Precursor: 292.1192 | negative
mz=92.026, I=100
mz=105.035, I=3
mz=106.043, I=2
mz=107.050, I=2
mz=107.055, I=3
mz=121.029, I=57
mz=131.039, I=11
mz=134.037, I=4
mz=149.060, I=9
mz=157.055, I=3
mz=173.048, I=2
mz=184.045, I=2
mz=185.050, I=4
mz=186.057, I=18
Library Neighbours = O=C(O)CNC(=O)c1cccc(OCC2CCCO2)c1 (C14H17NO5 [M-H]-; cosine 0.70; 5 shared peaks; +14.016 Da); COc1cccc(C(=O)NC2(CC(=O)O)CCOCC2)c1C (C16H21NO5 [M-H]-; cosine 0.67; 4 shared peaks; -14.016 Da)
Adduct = [M-H]-
Candidate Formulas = C15H19NO5 (+0.5 ppm), C8H19N7O3S (-1.8 ppm), C8H17ClFN9 (-5.0 ppm), C10H20ClF4N3 (-5.8 ppm), C19H19NS (+9.1 ppm); 23 CHNOPSFCl formulas within 10 ppm
Formula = C15H19NO5
Fragments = 186.057 C11H8NO2-; 121.029 C7H5O2-; 92.026 C6H4O-
Groups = carboxylic acid, amide, methoxy, benzene ring
Smiles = COc1ccc(C(=O)NC(C)(C(=O)O)C2CC2)c(OC)c1
Name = 2-cyclopropyl-2-[(2,4-dimethoxyphenyl)formamido]propanoic acid
Instrument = Bruker timsTOF Pro 2
Collision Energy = 60 eV
Ccs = 173.4
